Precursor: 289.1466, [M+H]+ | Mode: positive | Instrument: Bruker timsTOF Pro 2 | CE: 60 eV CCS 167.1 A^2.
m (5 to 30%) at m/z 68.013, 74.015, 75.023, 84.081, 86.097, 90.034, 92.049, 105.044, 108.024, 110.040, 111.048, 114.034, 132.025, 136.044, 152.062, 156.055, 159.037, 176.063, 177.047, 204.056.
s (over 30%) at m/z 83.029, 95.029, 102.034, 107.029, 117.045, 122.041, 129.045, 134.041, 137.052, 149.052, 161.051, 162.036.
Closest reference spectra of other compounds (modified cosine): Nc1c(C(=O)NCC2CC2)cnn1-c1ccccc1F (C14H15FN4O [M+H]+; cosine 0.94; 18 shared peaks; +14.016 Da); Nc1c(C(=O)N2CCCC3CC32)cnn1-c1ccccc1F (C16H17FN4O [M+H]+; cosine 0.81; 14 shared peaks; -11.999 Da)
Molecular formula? C15H17FN4O
Peak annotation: 161.051 C9H6FN2+; 159.037 C9H4FN2+; 95.029 C6H4F+; 84.081 C5H10N+; 75.023 C6H3+
Proposed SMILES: C1C(C)CCN1C(=O)c1cnn(-c2ccccc2F)c1N
Can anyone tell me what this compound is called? 1-(2-fluorophenyl)-4-(3-methylpyrrolidine-1-carbonyl)-1H-pyrazol-5-amine
